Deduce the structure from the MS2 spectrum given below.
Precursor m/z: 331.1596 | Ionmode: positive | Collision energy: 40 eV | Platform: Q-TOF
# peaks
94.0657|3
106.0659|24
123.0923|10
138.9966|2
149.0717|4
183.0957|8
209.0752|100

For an [M+H]+ ion, the uncharged species has mass 331.1596 - 1.0073 = 330.1523 Da.
formula_candidates=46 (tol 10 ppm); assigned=C17H22N4OS; error=+2.7 ppm; rdbe=9
Observed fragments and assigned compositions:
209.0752 C10H13N2OS+, loss of C7H10N2
183.0957 C9H15N2S+, loss of C8H8N2O
149.0717 C8H9N2O+, loss of C9H14N2S
123.0923 C7H11N2+, loss of C10H12N2OS
106.0659 C7H8N+, loss of C10H15N3OS
Give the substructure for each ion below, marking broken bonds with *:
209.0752 *C(=O)Nc1nc2c(s1)CCCCCC2
183.0957 *Nc1nc2c(s1)CCCCCC2
149.0717 *C(=O)NCCc1ccccn1
123.0923 *NCCc1ccccn1
Spectrum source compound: c1ccnc(CCNC(=O)Nc2nc3c(s2)CCCCCC3)c1, C17H22N4OS.
